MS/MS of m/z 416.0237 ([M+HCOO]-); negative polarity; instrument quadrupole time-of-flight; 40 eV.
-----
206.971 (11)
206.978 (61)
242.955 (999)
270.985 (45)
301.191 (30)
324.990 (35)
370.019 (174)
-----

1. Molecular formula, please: C15H15Cl2N3O2S
2. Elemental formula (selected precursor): C16H16Cl2N3O4S-
3. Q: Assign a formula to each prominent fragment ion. 370.019 C15H14Cl2N3O2S-; 242.955 C9H5Cl2N2S-
4. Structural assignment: NC(=O)C1(O)CCN(c2nc(-c3cccc(Cl)c3Cl)cs2)CC1
